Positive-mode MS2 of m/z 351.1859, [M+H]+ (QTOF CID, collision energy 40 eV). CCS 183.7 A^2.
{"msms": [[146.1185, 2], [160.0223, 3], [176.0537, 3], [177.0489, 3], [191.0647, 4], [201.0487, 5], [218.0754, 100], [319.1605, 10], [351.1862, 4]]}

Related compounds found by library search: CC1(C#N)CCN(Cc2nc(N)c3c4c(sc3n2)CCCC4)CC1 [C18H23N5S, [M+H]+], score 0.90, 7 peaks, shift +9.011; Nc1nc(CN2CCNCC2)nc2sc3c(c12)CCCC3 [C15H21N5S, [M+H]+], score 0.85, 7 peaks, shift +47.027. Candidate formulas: C17H26N4O2S (+2.8 ppm), C16H28ClF5 (-3.8 ppm), C14H24F2N4O4 (+5.9 ppm); 43 CHNOPSFCl formulas within 10 ppm. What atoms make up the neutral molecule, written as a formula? C17H26N4O2S. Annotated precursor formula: C17H27N4O2S+. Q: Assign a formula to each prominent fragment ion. 319.1605 C16H23N4OS+, 218.0754 C11H12N3S+, 201.0487 C11H9N2S+. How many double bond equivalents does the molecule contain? 7. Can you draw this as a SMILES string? c12c(N)nc(CN(CCOC)CCOC)nc1sc1c2CCCC1.
